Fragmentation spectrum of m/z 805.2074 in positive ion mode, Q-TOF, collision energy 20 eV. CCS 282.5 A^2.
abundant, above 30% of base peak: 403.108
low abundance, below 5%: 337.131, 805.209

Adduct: [2M+H]+
Formula: C18H18N4O5S
